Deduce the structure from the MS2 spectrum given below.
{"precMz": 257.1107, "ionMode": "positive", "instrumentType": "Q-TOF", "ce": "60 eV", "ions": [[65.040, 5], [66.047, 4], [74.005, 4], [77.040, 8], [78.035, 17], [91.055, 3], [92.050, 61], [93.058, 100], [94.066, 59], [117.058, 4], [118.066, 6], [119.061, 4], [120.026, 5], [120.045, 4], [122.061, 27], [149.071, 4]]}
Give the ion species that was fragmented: [M+H]+
Deduce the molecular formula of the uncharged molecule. C12H14F2N2O2
Structure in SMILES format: Cc1ccc(C(=O)N2CCOCC(F)(F)C2)cn1
